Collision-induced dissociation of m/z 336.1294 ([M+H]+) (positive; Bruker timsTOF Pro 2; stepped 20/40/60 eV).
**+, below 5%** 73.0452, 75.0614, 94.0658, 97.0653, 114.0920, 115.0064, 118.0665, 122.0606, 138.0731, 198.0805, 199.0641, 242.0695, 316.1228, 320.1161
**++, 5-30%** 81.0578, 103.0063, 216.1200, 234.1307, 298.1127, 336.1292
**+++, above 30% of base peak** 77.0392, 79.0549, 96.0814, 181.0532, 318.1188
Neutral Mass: 335.1212
Precursor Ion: C14H21ClF2N3O2+
Fragments: 318.1188 C14H19ClF2N3O+, 234.1307 C11H18F2NO2+, 216.1200 C11H16F2NO+, 181.0532 C9H10ClN2+, 103.0063 C3H4ClN2+, 97.0653 C6H9O+, 96.0814 C6H10N+, 81.0578 C5H7N+
Formula: C14H20ClF2N3O2
Rdbe: 5
Smiles: CCC(F)(F)CC(=O)NC1CC(Cn2cc(Cl)cn2)CC1O
Name: rac-N-[(1R,2R)-4-[(4-chloro-1H-pyrazol-1-yl)methyl]-2-hydroxycyclopentyl]-3,3-difluoropentanamide
